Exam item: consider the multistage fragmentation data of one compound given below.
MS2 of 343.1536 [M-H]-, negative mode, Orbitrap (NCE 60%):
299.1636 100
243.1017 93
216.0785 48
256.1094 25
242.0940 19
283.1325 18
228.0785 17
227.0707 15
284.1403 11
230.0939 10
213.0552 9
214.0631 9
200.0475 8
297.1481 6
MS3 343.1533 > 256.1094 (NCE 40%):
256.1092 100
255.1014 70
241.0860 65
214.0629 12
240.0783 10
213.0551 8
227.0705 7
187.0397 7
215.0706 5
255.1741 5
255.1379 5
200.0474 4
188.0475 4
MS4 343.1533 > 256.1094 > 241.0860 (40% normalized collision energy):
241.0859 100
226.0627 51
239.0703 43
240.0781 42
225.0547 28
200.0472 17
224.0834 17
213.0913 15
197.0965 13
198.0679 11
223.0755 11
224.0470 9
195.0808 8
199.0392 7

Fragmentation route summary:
C20H23O5- -(C4H7O2)-> C16H16O3- -(CH3)-> C15H13O3-
Q: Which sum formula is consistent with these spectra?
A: C20H24O5
Q: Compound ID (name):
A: Galdosol
Q: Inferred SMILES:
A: CC(C)c1cc2c(c(O)c1O)C13CCCC(C)(C)C1C(OC3=O)C2=O
Q: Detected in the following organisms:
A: Salvia canariensis, Salvia officinalis and others
